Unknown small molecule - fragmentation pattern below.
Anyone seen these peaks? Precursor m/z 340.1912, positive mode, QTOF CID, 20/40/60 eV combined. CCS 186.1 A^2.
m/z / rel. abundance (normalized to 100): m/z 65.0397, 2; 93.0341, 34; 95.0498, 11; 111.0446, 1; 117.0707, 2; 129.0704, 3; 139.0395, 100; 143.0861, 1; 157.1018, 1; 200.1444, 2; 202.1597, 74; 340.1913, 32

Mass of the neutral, [M+H]+ basis: 340.1912 - 1.0073 = 339.1839 Da
Note: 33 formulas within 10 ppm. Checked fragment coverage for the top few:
C14H25N7OS -0.6 ppm, 100%
C21H25NO3 +1.4 ppm, 100%
C18H26FNO4 -2.0 ppm, 100%
C16H26ClN5O +3.9 ppm, 100%
Candidate C21H25NO3 preferred (+1.4 ppm, RDBE 10); candidates such as C14H25N7OS achieve the same coverage only with more heteroatom kinds.
Can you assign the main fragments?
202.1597 C14H20N+, loss of C7H6O3
139.0395 C7H7O3+, loss of C14H19N
129.0704 C10H9+, loss of C11H17NO3
95.0498 C6H7O+, loss of C15H19NO2
93.0341 C6H5O+, loss of C15H21NO2
Fragment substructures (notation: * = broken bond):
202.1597 *N1CCC2(CCc3ccccc3C2)CC1
139.0395 *C(C)c1ccc(C(=O)O)o1
129.0704 *C1(*)CCc2ccccc2C1
95.0498 *c1ccc(C(*)C)o1
The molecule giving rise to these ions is C1c2ccccc2CCC12CCN(C(C)c1ccc(C(=O)O)o1)CC2 (C21H25NO3).
